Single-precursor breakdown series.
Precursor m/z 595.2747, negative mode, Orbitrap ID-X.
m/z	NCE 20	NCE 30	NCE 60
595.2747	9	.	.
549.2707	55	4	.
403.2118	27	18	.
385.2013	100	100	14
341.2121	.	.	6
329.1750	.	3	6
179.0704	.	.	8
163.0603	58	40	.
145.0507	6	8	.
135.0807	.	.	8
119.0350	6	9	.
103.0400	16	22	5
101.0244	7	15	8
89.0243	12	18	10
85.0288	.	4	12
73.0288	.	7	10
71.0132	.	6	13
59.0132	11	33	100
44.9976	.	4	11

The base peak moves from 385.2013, C23H29O5-, at the lowest energy to 59.0132, C2H3O2-, at the highest.
Question: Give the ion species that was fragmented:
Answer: [M+HCOO]-
Question: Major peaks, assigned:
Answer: 549.2707 C29H41O10-, 403.2118 C23H31O6-, 385.2013 C23H29O5-, 163.0603 C6H11O5-, 103.0400 C4H7O3-, 101.0244 C4H5O3-, 89.0243 C3H5O3-, 85.0288 C4H5O2-
Question: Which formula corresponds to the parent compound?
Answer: C29H42O10
Question: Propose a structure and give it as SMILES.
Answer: CC1OC(OC2CCC3(C=O)C4CCC5(C)C(C6=CC(=O)OC6)CCC5(O)C4CCC3(O)C2)C(O)C(O)C1O
Question: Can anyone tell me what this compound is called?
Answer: Convallatoxin
Question: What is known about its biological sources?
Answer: Convallaria majalis, Antiaris toxicaria and others
